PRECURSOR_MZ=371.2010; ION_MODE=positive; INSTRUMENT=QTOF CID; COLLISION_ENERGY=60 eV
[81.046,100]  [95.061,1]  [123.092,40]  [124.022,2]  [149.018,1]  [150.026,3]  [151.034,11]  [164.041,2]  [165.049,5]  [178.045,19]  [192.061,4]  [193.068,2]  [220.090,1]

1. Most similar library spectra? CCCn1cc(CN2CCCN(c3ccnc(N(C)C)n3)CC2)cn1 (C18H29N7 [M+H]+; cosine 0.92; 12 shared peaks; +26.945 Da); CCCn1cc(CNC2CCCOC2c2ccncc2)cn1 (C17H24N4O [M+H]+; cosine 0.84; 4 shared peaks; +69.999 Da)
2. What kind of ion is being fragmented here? [M+H]+
3. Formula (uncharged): C19H26N6S
4. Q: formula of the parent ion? C19H27N6S+
5. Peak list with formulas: 192.061 C9H10N3S+, 178.045 C8H8N3S+, 151.034 C7H7N2S+, 150.026 C7H6N2S+, 123.092 C7H11N2+, 81.046 C4H5N2+
6. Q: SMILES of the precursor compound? CCCn1cc(CN2CCCN(c3ncnc4scc(C)c34)CC2)cn1
7. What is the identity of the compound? 1-{5-methylthieno[2,3-d]pyrimidin-4-yl}-4-[(1-propyl-1H-pyrazol-4-yl)methyl]-1,4-diazepane
